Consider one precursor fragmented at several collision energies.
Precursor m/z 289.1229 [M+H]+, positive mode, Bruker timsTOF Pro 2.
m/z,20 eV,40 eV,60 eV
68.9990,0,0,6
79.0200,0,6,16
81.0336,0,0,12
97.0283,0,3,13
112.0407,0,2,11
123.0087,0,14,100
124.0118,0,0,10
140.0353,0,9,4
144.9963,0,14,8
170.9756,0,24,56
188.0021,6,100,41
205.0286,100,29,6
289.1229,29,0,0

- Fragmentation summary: 205.0286 C6H9N2O4S+, 188.0021 C6H6NO4S+, 170.9756 C6H3O4S+, 144.9963 C5H5O3S+, 81.0336 C5H5O+
- Assigned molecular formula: C12H20N2O4S
- Identify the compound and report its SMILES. NS(=O)(=O)c1cc(C(=O)NC(C)C(C)(C)C)oc1C
